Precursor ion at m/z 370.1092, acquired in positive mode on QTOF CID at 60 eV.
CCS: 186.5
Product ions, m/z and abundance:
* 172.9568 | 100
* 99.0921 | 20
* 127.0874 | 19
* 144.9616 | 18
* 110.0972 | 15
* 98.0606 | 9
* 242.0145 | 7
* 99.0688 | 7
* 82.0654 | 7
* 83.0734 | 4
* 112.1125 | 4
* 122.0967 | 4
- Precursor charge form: [M+H]+
- Monoisotopic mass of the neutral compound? 369.1011
- Give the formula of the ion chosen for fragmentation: C17H22Cl2N3O2+
- List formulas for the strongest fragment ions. 172.9568 C7H3Cl2O+; 127.0874 C6H11N2O+; 99.0921 C5H11N2+
- Give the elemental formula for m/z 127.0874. C6H11N2O+
- Neutral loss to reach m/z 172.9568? C10H19N3O
- Formula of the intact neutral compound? C17H21Cl2N3O2
- Rings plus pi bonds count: 8
- List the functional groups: amide; lactam; tertiary amine; benzene ring; piperidine; aryl chloride
- Give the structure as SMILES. CN1CCC(N2CCC(NC(=O)c3cc(Cl)ccc3Cl)CC2)C1=O
